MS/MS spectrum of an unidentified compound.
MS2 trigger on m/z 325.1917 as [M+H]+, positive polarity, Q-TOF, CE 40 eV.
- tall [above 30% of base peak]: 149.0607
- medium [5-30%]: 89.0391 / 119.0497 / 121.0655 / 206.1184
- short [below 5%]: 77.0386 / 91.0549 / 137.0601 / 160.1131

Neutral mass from [M+H]+: 325.1917 - 1.0073 = 324.1844 Da.
How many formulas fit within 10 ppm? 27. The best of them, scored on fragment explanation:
C17H25FN2O3 -1.5 ppm, 100%
C20H24N2O2 +2.0 ppm, 100%
C17H28N2O2S -8.4 ppm, 100%
Coverage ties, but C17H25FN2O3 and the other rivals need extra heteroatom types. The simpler C20H24N2O2 is right (+2.0 ppm; RDBE 10).
Here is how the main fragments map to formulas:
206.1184 C12H16NO2+, loss of C8H9N
149.0607 C9H9O2+, loss of C11H16N2
137.0601 C8H9O2+, loss of C12H16N2
121.0655 C8H9O+, loss of C12H16N2O
119.0497 C8H7O+, loss of C12H18N2O
91.0549 C7H7+, loss of C13H18N2O2; benzyl/tropylium
89.0391 C7H5+, loss of C13H20N2O2
Give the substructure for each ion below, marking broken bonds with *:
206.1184 *C(C)CNC(=O)c1cccc(COC)c1
149.0607 *C(=O)c1cccc(COC)c1
137.0601 *OCc1cccc(C(*)=O)c1
121.0655 *c1cccc(COC)c1
The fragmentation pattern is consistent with COCc1cccc(C(=O)NCC(C)N2CCc3ccccc32)c1, formula C20H24N2O2.
